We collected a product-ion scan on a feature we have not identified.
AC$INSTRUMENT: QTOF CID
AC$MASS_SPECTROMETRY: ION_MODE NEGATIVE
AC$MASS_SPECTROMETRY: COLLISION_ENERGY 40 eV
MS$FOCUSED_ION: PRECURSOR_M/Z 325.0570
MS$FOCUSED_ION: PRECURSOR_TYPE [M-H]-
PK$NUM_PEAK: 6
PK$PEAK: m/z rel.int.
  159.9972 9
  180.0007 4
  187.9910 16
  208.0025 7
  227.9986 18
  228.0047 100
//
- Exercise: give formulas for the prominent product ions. 228.0047 C10H5ClF2NO-; 187.9910 C10H3ClNO-; 180.0007 C9H4ClFN-
- Proposed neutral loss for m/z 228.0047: C5H7NO
- What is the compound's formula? C15H13ClF2N2O2
- Functional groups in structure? amide; benzene ring; pyridine; aryl chloride
- Compound: 2-{[6-chloro-2-(difluoromethyl)quinolin-4-yl]oxy}-N-cyclopropylacetamide
- Give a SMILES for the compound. O=C(COc1cc(C(F)F)nc2ccc(Cl)cc12)NC1CC1
